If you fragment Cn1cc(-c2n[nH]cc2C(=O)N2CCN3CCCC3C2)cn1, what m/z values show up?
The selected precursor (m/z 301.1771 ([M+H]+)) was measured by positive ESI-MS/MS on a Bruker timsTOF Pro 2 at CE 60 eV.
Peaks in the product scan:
S [over 30%]: 84.081 [C5H10N+],120.056 [C6H6N3+],125.107 [C7H13N2+],127.124 [C7H15N2+],148.051 [C7H6N3O+],175.062 [C8H7N4O+]. M [5 to 30%]: 107.025 [C5H3N2O+],108.056 [C5H6N3+],119.061 [C7H7N2+],132.056 [C7H6N3+],134.035 [C6H4N3O+],160.038 [C7H4N4O+].
